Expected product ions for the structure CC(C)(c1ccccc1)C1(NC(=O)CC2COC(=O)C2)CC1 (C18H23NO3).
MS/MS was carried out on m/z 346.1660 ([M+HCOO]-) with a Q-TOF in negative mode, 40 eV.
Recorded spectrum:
98.0606=47 = C5H8NO-
136.0745=3
144.0827=5 = C10H10N-
174.0925=14 = C11H12NO-
212.1459=5 = C15H18N-
238.1600=24 = C17H20N-
300.1603=100 = C18H22NO3-
304.1278=4
Ion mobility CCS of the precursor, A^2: 182.3
